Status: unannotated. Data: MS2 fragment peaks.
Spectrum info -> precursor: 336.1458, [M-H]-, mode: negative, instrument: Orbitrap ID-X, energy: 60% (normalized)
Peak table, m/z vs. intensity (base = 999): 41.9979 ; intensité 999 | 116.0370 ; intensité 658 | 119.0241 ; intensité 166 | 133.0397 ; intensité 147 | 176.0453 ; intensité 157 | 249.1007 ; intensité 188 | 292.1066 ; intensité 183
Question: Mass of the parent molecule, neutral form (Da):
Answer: 337.1539
Question: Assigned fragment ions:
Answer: 292.1066 C17H14N3O2-, 41.9979 CNO-
Question: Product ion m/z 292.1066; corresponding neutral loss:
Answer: CH4N2
Question: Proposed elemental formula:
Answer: C18H19N5O2
Question: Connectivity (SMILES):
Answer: CC(C)(C)c1ccc(Oc2nnnn2-c2ccc(C(N)=O)cc2)cc1
